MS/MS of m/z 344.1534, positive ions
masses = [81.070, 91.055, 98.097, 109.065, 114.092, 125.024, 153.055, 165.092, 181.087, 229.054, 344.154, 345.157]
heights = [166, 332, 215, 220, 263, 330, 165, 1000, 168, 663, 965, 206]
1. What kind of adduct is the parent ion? [M+H]+
2. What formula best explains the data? C16H25NO5S
3. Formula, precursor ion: C16H26NO5S+
4. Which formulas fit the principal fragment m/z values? 229.054 C10H13O4S+, 165.092 C10H13O2+, 91.055 C7H7+
5. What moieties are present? alcohol, sulfonamide, benzene ring, pyrrolidine
6. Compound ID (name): [(3S,4S)-1-(3,4-diethoxybenzenesulfonyl)-4-methylpyrrolidin-3-yl]methanol
7. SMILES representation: CCOc1ccc(S(=O)(=O)N2CC(C)C(CO)C2)cc1OCC
8. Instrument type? Bruker timsTOF Pro 2
9. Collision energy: stepped 20/40/60 eV
10. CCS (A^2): 182.4
